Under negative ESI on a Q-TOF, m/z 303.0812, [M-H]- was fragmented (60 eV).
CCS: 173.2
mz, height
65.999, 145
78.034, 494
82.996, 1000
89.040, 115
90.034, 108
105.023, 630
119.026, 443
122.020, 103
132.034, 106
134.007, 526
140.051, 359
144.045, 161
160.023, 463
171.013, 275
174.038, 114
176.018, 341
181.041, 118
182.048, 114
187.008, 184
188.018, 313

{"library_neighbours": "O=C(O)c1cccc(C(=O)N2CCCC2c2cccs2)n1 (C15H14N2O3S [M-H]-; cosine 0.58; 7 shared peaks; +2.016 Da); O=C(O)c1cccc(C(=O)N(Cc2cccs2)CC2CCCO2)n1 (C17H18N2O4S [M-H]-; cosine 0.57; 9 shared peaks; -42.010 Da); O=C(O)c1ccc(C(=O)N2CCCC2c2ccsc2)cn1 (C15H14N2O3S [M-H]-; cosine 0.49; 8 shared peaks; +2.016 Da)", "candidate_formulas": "C15H16N2O3S (+1.0 ppm), C8H16N8OS2 (-1.2 ppm), C10H16F4N2O2S (+5.3 ppm), C14H19Cl2FN2 (-8.1 ppm); 60 CHNOPSFCl formulas within 10 ppm", "formula": "C15H16N2O3S", "fragments": "105.023 C6H3NO-; 82.996 C4H3S-; 78.034 C5H4N-", "rdbe": "9", "smiles": "CC(C)N(Cc1cccs1)C(=O)c1cccc(C(=O)O)n1", "name": "6-[(propan-2-yl)[(thiophen-2-yl)methyl]carbamoyl]pyridine-2-carboxylic acid"}
